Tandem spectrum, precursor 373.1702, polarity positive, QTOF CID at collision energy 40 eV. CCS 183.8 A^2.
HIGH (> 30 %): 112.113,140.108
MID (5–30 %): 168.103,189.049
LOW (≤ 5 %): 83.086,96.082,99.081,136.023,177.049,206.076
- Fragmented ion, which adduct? [M+H]+
- Elemental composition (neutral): C19H24N4O2S
- Tentative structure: O=C(CN1CCCCCCC1=O)NCCc1nc(-c2ccccn2)cs1
